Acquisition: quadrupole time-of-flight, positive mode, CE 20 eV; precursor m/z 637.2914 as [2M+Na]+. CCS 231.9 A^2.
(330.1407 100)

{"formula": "C13H20F3N3O2", "rdbe": "4"}
